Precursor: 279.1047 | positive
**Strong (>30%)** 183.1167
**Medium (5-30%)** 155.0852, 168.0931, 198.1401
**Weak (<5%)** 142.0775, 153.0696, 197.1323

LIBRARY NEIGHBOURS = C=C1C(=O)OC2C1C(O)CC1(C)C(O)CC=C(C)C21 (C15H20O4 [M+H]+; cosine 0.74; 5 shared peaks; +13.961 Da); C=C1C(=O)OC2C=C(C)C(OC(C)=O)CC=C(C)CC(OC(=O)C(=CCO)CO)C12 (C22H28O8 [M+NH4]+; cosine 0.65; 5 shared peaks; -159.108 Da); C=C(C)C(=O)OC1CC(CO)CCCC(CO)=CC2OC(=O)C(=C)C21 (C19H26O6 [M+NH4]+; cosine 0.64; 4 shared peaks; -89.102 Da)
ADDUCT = [M+H]+
FORMULA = C15H18O3S
FRAGMENTS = 198.1401 C15H18+, 183.1167 C14H15+, 155.0852 C12H11+, 153.0696 C12H9+
RDBE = 7
SMILES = Cc1cc(S(=O)(=O)O)c2c(C)ccc(C(C)C)cc1-2
NAME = Gualenic acid
INSTRUMENT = Orbitrap ID-X
COLLISION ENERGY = NCE 60
